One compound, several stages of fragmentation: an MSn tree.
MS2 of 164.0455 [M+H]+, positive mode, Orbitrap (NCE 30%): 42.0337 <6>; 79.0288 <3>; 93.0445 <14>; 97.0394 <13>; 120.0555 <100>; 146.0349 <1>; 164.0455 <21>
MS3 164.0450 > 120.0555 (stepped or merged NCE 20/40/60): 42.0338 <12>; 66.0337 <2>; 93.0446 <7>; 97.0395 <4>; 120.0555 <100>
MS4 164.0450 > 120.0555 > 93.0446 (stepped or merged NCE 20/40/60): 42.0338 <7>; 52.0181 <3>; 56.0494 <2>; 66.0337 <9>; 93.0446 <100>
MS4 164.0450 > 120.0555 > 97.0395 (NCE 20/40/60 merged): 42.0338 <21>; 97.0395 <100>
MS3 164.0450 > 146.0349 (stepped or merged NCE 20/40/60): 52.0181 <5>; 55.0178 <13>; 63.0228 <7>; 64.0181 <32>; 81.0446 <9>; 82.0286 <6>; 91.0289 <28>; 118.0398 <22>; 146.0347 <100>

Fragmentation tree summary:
C7H6N3O2+ -(CO2)-> C6H6N3+ -(CHN)-> C5H5N2+
C7H6N3O2+ -(H2O)-> C7H4N3O+
Question: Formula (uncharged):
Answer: C7H5N3O2
Question: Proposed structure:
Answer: c1cnn2c(C(=O)O)cnc2c1
Question: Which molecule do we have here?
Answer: imidazo[1,2-b]pyridazine-3-carboxylic acid
